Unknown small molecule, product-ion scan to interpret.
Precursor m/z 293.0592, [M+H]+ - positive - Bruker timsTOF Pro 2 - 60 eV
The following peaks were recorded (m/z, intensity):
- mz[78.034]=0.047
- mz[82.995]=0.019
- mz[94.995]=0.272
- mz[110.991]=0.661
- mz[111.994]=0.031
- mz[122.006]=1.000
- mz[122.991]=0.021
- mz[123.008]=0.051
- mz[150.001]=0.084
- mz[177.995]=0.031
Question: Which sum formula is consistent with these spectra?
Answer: C13H12N2O4S
Question: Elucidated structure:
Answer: O=C(O)C1CCCN1C(=O)c1ncoc1-c1cccs1
